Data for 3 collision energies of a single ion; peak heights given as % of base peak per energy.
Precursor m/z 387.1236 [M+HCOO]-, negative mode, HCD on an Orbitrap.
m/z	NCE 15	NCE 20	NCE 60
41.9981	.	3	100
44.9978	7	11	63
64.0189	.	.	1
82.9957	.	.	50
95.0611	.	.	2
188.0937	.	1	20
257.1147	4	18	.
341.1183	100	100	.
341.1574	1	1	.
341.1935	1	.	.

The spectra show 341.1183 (C16H17N6OS-) as the strongest signal at low energy, with 41.9981 (CNO-) taking its place at high energy.
Provide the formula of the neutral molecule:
C16H18N6OS
Name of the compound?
N-(2-((6-(3,5-dimethyl-1H-pyrazol-1-yl)pyridazin-3-yl)amino)ethyl)thiophene-2-carboxamide
Translate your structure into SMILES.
Cc1cc(C)n(-c2ccc(NCCNC(=O)c3cccs3)nn2)n1
